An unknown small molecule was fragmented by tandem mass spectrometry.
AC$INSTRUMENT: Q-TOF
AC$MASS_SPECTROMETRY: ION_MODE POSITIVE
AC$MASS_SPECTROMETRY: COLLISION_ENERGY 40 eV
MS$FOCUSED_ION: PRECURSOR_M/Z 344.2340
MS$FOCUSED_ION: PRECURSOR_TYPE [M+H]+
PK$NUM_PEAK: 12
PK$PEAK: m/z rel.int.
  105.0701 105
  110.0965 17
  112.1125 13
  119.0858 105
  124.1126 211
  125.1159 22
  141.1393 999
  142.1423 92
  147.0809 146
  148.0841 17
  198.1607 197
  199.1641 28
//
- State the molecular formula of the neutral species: C20H29N3O2
- What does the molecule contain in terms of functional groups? amide; secondary amine; benzene ring; piperidine; pyrrolidine
- Elucidated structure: C1CC2(CCNC2)CCN1C(=O)CNC(=O)CCc1ccc(C)cc1
